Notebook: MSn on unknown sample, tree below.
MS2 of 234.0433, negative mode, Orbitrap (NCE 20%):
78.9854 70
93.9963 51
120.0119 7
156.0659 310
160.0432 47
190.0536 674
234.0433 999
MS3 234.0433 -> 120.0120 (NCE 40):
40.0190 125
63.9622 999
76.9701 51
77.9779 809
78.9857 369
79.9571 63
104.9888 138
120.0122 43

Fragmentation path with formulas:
C8H12NO5S- -(C5H6O3)-> C3H6NO2S-
Adduct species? [M-H]-. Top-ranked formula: C8H13NO5S. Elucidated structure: CS(=O)(=O)N1CC2COCC2(C(=O)O)C1.
